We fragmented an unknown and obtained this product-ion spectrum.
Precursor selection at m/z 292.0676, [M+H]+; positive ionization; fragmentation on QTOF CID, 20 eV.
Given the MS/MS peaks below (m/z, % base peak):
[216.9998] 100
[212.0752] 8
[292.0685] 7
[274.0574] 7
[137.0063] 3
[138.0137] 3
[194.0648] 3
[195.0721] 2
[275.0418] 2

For [M+H]+ the neutral molecule weighs 292.0676 - 1.0073 = 291.0603.
Formula: C11H17NO4S2, +1.5 ppm, RDBE 4 (one of 48 candidates at 10 ppm).
Working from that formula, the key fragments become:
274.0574 C11H16NO3S2+, loss of water (H2O)
216.9998 C8H9O3S2+, loss of C3H9NO
212.0752 C10H14NO2S+, loss of CH4O2S
Substructure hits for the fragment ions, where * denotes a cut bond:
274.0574 *C(C)CNC(=O)c1cc(CS(C)(=O)=O)c(C)s1
216.9998 *C(=O)c1cc(CS(C)(=O)=O)c(C)s1
212.0752 *Cc1cc(C(=O)NCC(C)O)sc1C
The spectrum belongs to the C11H17NO4S2 compound Cc1sc(C(=O)NCC(C)O)cc1CS(C)(=O)=O.
